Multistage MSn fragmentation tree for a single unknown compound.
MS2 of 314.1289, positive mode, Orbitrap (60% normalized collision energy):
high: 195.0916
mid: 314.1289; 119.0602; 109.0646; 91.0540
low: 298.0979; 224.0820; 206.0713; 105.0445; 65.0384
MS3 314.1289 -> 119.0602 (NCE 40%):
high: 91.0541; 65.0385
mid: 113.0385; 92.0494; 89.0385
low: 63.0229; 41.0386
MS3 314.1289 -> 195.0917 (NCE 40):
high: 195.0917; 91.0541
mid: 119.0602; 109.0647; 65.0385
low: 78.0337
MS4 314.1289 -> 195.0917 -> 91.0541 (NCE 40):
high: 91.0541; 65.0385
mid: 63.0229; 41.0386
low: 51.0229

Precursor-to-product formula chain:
C20H16N3O+ -(C13H9NO)-> C7H7N2+
C20H16N3O+ -(C7H5NO)-> C13H11N2+ -(C6H4N2)-> C7H7+
Ionized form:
[M+H]+
Molecular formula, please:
C20H15N3O
Annotated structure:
Cc1ccc(-n2c(-c3cccnc3)nc3ccccc3c2=O)cc1
